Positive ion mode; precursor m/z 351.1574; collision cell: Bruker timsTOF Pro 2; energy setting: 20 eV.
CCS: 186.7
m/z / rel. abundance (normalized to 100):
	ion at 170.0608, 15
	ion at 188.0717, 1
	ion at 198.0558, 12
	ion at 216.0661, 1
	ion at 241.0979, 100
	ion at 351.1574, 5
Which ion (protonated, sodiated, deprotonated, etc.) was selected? [M+H]+. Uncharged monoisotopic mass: 350.1491. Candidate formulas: C17H31ClOS2 (-1.0 ppm), C15H27O7P (+2.0 ppm), C18H18N6O2 (+2.9 ppm), C10H22F4N6OS (-3.1 ppm), C15H22ClF3N4 (+4.6 ppm); 71 CHNOPSFCl formulas within 10 ppm. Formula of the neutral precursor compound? C18H18N6O2. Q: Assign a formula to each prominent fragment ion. 241.0979 C14H13N2O2+; 198.0558 C12H8NO2+; 170.0608 C11H8NO+. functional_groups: amide; benzene ring; pyridine. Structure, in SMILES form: CC(NC(=O)c1cc(Oc2ccccc2)ccn1)c1nnnn1C1CC1. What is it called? N-[1-(1-cyclopropyl-1H-1,2,3,4-tetrazol-5-yl)ethyl]-4-phenoxypyridine-2-carboxamide.
